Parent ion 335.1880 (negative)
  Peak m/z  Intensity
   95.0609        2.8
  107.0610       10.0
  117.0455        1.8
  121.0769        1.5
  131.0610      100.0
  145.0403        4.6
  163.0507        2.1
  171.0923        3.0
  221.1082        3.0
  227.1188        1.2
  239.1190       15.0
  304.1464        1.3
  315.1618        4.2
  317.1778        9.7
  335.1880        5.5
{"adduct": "[M-H]-", "candidate_formulas": "C12H26ClFN8 (-0.1 ppm), C20H24N4O (+0.8 ppm), C17H33FOS2 (-1.2 ppm), C20H32S2 (+2.2 ppm), C12H28N6O3S (+2.7 ppm); 14 CHNOPSFCl formulas within 5 ppm", "formula": "C20H24N4O", "fragments": "239.1190 C15H15N2O-, 131.0610 C8H7N2-, 107.0610 C6H7N2-", "smiles": "Cc1c(C2Nc3ccccc3NC3=C2C(=O)CC(C)(C)C3)cnn1C", "instrument": "Orbitrap ID-X", "collision_energy": "45% (normalized)"}
